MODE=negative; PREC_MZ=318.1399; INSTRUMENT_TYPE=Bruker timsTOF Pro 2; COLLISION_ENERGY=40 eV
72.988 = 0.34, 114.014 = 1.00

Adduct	[M-H]-
Candidate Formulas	C15H21N5OS (+1.6 ppm), C9H21ClF3N7 (-8.6 ppm), C12H25N5OS2 (-9.0 ppm); 31 CHNOPSFCl formulas within 10 ppm
Formula	C15H21N5OS
Fragments	114.014 C3H4N3S-
Groups	tertiary amine, urea, benzene ring
Smiles	Cc1ccc(C(CNC(=O)Nc2nnc(C)s2)N(C)C)cc1
